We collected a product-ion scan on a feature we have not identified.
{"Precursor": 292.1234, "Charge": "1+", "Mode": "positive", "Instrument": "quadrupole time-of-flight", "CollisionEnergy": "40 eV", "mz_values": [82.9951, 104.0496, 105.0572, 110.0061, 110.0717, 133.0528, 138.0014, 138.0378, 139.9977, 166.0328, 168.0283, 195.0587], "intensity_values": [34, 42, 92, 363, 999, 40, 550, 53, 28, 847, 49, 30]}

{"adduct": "[M+H]+", "formula": "C13H17N5OS", "smiles": "CCSc1ccc(C(=O)NCCc2nncn2C)cn1"}
